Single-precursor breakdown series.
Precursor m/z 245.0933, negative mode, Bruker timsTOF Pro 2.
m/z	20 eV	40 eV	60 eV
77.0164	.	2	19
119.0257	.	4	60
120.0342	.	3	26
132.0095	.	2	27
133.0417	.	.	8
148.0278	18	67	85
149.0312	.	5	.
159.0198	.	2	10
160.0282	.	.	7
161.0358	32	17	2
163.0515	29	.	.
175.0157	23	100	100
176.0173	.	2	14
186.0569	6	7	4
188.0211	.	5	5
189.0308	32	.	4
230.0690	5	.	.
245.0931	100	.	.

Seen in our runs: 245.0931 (C13H13N2O3-) tops the low-energy scan, 175.0157 (C8H3N2O3-) tops the high-energy scan.
{"adduct": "[M-H]-", "fragments": "189.0308 C9H5N2O3-; 175.0157 C8H3N2O3-; 163.0515 C8H7N2O2-; 161.0358 C8H5N2O2-; 159.0198 C8H3N2O2-; 148.0278 C7H4N2O2-; 132.0095 C7H2NO2-; 120.0342 C6H4N2O-", "formula": "C13H14N2O3", "smiles": "C=CCCC(=O)Nc1ccc2c(c1)oc(=O)n2C"}
